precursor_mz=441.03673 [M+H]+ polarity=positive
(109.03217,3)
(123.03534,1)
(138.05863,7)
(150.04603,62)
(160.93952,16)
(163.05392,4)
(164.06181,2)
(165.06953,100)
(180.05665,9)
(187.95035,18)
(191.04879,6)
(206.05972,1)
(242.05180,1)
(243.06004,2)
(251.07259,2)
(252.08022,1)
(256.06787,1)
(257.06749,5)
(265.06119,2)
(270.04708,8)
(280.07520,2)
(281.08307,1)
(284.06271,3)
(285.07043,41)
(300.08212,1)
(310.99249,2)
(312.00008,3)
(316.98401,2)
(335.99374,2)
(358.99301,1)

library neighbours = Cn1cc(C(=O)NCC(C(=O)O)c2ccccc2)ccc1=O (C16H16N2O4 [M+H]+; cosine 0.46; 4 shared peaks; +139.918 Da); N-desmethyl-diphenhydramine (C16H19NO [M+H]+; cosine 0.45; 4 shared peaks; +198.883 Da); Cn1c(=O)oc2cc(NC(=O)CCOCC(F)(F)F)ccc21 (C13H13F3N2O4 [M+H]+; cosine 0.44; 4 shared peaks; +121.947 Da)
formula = C17H15BrF2N4O3
class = Benzene and substituted derivatives / Benzoic acids and derivatives
smiles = Cn1cnc2c(F)c(Nc3ccc(Br)cc3F)c(C(=O)NOCCO)cc21
name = Binimetinib
instrument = Orbitrap ID-X
collision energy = 60% (normalized)
